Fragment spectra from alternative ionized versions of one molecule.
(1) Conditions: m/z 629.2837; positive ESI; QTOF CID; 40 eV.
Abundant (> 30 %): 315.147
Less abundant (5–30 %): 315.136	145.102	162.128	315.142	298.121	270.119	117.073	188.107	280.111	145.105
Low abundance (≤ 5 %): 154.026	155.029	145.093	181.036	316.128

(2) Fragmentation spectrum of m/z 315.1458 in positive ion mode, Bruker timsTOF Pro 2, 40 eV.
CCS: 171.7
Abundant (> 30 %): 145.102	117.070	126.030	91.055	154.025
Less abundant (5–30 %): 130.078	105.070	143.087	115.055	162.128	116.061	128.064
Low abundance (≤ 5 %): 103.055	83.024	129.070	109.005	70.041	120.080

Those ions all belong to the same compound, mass 314.1382 from 629.2837 as [2M+H]+; 314.1385 from 315.1458 as [M+H]+.
Formula	C16H18N4O3
Fragments	from the [2M+H]+ precursor, 315.147 C16H19N4O3+; 188.107 C12H14NO+; 162.128 C11H16N+; 154.026 C5H4N3O3+; 145.102 C11H13+
Name	5-amino-6-(1-ethyl-1,2,3,4-tetrahydroisoquinoline-2-carbonyl)-1,2,3,4-tetrahydropyrimidine-2,4-dione
Smiles	Nc1c(C(=O)N2CCc3ccccc3C2CC)[nH]c(=O)[nH]c1=O
